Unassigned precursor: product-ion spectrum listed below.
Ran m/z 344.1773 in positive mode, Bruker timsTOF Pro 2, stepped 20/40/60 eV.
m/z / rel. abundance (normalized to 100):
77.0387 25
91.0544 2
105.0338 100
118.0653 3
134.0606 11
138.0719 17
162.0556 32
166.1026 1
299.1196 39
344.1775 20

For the [M+H]+ case the neutral comes to 344.1773 - 1.0073 = 343.1700 Da.
Of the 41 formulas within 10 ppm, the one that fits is C19H22FN3O2 (+1.2 ppm, RDBE 10).
Explained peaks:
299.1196 C17H16FN2O2+, loss of dimethylamine or ethylamine (C2H7N)
162.0556 C9H8NO2+, loss of C10H15FN2
138.0719 C8H9FN+, loss of C11H14N2O2
134.0606 C8H8NO+, loss of C11H15FN2O
118.0653 C8H8N+, loss of C11H15FN2O2
105.0338 C7H5O+, loss of C12H18FN3O; benzoyl
77.0387 C6H5+, loss of C13H18FN3O2; phenyl
Cleaved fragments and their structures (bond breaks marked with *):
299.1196 *C(CNC(=O)CNC(=O)c1ccccc1)c1cccc(F)c1
162.0556 *C(=O)CNC(=O)c1ccccc1
134.0606 *CNC(=O)c1ccccc1
105.0338 *C(=O)c1ccccc1
Confirmed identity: N-[2-(dimethylamino)-2-(3-fluorophenyl)ethyl]-2-(phenylformamido)acetamide, C19H22FN3O2, CN(C)C(CNC(=O)CNC(=O)c1ccccc1)c1cccc(F)c1
